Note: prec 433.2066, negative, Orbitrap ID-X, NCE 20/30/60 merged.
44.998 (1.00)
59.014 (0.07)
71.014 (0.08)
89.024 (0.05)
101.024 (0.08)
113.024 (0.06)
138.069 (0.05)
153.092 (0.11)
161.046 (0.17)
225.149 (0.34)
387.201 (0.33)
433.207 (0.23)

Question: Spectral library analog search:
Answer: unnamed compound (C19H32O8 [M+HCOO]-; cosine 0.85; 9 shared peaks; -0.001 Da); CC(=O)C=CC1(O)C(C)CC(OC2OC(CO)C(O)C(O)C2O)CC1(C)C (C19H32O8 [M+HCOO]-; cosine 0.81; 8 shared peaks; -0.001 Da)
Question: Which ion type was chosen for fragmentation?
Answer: [M+HCOO]-
Question: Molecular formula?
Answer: C19H32O8
Question: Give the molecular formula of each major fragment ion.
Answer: 387.201 C19H31O8-; 225.149 C13H21O3-; 161.046 C6H9O5-; 153.092 C9H13O2-; 101.024 C4H5O3-; 71.014 C3H3O2-; 59.014 C2H3O2-; 44.998 CHO2-
Question: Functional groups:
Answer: ketone; alcohol; glycoside
Question: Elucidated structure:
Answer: CC(C=CC1(O)C(C)CC(=O)CC1(C)C)OC1OC(CO)C(O)C(O)C1O
Question: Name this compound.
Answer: Dihydroroseoside
